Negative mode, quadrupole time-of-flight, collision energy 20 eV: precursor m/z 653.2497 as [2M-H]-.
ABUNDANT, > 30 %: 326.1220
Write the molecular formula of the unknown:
C16H19F2NO4
What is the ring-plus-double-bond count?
7
